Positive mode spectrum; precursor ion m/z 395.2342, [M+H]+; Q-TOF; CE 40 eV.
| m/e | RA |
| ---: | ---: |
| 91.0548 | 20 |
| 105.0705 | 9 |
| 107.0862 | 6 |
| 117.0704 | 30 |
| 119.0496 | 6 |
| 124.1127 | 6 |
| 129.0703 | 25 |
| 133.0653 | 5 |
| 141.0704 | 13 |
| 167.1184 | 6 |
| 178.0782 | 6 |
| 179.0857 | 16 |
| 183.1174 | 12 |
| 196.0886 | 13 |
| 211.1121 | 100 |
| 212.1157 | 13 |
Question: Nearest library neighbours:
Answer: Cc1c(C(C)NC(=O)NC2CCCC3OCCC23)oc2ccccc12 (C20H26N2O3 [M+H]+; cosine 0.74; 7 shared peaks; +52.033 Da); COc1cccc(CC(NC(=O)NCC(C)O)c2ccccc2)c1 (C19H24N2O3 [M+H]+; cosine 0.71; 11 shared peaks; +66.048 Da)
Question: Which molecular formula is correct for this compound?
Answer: C24H30N2O3
Question: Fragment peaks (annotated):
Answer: 211.1121 C15H15O+; 196.0886 C14H12O+; 183.1174 C14H15+; 179.0857 C14H11+; 178.0782 C14H10+; 117.0704 C9H9+; 105.0705 C8H9+; 91.0548 C7H7+
Question: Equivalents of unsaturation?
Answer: 11
Question: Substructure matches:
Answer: alcohol, methoxy, urea, benzene ring, piperidine
Question: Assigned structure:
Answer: c1cccc(CC(NC(=O)N2CCC(O)(C3CC3)CC2)c2ccc(OC)cc2)c1
Question: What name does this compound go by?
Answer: 4-cyclopropyl-4-hydroxy-N-[1-(4-methoxyphenyl)-2-phenylethyl]piperidine-1-carboxamide
